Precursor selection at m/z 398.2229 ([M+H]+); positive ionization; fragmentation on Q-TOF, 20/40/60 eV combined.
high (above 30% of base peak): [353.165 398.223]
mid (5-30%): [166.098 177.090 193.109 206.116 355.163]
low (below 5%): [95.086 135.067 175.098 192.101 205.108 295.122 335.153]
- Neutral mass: 397.2148
- Identify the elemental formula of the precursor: C18H32N5O3S+
- Which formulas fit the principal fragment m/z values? 353.165 C16H25N4O3S+, 193.109 C9H13N4O+, 166.098 C8H12N3O+
- The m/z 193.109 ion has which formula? C9H13N4O+
- Losses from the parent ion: C2H7N (dimethylamine or ethylamine) to 353.165
- Which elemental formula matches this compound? C18H31N5O3S
- How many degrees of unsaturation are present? 6
- functional_groups: alcohol; tertiary amine; aniline nitrogen; pyrrolidine; pyrimidine
- Which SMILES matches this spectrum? CN(C)CC1CC(O)CN1c1cc(NCC2(C)CCS(=O)(=O)CC2)ncn1
